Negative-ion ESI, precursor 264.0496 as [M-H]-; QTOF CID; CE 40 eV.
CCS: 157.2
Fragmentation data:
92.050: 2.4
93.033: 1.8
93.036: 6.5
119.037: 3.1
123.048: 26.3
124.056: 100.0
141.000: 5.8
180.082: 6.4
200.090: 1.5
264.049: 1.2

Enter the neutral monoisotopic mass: 265.0573
Annotation, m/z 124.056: C7H7FN-
MolecularFormula: C13H12FNO2S
Total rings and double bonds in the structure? 8
Substructures: aniline nitrogen, sulfonamide, benzene ring, aryl fluoride
Molecular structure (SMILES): Cc1ccc(NS(=O)(=O)c2ccccc2)c(F)c1
